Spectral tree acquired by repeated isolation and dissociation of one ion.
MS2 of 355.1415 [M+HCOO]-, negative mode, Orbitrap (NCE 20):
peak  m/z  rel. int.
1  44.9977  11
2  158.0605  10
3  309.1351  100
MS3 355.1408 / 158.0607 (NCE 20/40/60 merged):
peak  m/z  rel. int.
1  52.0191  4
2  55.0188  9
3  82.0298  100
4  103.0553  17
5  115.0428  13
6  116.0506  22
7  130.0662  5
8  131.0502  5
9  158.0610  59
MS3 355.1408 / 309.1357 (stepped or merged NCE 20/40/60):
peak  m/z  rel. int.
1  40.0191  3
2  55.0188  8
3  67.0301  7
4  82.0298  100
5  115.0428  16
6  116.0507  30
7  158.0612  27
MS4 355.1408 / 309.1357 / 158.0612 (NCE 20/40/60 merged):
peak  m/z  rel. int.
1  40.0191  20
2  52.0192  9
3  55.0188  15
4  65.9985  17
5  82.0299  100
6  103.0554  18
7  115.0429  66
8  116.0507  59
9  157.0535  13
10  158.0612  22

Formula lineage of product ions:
C18H19N4O4-, minus C8H11N3O3 gives C10H8NO-
C18H19N4O4-, minus CH2O2 gives C17H17N4O2-, minus C7H9N3O gives C10H8NO-
FORMULA	C17H18N4O2
SMILES	Cc1onc(-c2ccccc2)c1C(=O)NCCCn1ccnc1
